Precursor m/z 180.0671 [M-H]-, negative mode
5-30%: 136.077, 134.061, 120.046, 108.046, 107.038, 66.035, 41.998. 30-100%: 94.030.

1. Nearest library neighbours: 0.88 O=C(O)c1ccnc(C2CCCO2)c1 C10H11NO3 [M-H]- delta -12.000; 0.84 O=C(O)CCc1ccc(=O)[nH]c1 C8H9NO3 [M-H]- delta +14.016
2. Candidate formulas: C9H11NO3 (+2.7 ppm), C6H12FNO4 (-3.6 ppm), C7H13F2NS (+3.9 ppm)
3. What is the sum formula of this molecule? C9H11NO3
4. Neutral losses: CO2 (carbon dioxide) to 136.077, CH2O2 (formic acid (or H2O + CO)) to 134.061
5. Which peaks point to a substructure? 41.998 = cyanate
6. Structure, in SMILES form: c1(C(=O)O)ccc(C(C)C)[nH]c1=O
7. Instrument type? Orbitrap ID-X
8. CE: 60% (normalized)
